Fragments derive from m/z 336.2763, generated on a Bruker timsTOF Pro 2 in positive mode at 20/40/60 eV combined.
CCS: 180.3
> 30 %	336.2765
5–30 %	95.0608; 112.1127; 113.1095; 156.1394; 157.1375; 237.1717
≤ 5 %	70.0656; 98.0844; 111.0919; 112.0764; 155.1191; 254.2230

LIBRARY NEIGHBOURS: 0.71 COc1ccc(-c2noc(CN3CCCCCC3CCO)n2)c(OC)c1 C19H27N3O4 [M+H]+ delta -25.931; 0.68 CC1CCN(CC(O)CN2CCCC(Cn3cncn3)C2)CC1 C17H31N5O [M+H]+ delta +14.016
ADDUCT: [M+H]+
NEUTRAL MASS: 335.2685
FORMULA: C18H33N5O
FRAGMENTS: 237.1717 C12H21N4O+, 156.1394 C9H18NO+, 113.1095 C6H13N2+, 112.1127 C7H14N+, 95.0608 C5H7N2+
NAME: 1-{4-[(1-methyl-1H-imidazol-2-yl)methyl]piperazin-1-yl}-3-(4-methylpiperidin-1-yl)propan-2-ol
SMILES: CC1CCN(CC(O)CN2CCN(Cc3nccn3C)CC2)CC1
